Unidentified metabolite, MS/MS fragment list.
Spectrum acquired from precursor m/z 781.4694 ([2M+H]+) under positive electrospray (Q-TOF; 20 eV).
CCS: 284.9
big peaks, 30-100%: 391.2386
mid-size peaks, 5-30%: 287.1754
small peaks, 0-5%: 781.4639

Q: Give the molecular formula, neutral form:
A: C25H30N2O2
Q: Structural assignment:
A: C1CCC(N(C(=O)c2ccc(CN3CCCC3=O)cc2)C(C)c2ccccc2)C1
Q: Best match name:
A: N-cyclopentyl-4-[(2-oxopyrrolidin-1-yl)methyl]-N-(1-phenylethyl)benzamide
